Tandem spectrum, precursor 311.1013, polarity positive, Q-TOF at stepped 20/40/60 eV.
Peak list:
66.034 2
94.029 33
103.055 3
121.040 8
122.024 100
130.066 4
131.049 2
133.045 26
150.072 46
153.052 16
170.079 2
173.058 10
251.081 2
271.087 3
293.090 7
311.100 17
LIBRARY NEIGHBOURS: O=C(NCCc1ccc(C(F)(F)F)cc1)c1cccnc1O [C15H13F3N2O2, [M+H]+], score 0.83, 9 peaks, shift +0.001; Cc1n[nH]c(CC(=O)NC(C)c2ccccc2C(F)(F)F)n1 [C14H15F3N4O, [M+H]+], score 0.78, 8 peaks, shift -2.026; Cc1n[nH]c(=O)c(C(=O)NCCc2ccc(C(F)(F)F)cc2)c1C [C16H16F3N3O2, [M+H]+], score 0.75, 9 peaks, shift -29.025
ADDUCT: [M+H]+
FORMULA: C15H13F3N2O2
FRAGMENTS: 173.058 C9H8F3+, 133.045 C9H6F+, 122.024 C6H4NO2+, 121.040 C6H5N2O+, 94.029 C5H4NO+
RDBE: 9
SMILES: O=C(NCCc1ccccc1C(F)(F)F)c1cccnc1O
